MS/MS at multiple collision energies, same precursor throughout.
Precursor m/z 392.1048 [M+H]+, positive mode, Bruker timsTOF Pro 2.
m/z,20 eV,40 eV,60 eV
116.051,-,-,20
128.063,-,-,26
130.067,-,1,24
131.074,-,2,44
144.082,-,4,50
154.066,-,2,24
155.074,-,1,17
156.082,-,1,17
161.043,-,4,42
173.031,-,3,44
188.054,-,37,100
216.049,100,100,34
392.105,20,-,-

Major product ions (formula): 216.049 C12H10NOS+, 173.031 C7H4F3N2+
Best-fit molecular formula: C19H16F3N3OS
Structure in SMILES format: Cc1ccc(-c2nc(C(=O)N(CC(F)(F)F)c3ccccn3)cs2)c(C)c1
